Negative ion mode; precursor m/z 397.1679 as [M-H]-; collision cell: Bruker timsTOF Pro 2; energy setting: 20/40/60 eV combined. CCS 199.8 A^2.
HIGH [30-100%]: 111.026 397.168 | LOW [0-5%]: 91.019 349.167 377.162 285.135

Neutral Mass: 398.1754
Precursor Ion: C21H22FN4O3-
Fragments: 111.026 C6H4FO-, 91.019 C6H3O-
Formula: C21H23FN4O3
Rdbe: 12
Groups: amide; benzene ring; pyrimidine; aryl fluoride
Smiles: Cc1c(C)n(CC2CCCO2)c2ncnc(NC(=O)COc3ccccc3F)c12
